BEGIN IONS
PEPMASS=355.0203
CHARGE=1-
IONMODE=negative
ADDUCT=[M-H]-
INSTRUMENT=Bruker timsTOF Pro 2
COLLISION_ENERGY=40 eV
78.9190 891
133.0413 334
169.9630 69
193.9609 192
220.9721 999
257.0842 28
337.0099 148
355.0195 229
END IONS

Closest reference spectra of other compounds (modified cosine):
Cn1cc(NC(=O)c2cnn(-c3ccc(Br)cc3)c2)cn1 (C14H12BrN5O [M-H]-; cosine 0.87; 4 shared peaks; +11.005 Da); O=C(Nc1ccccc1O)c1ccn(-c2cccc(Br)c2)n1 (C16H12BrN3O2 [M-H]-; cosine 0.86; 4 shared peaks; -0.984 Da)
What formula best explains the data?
C16H13BrN4O
Which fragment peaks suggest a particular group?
78.9190 = bromide
What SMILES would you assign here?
n1cccc(NC(=O)c2ccc(-n3cc(Br)cn3)cc2)c1C
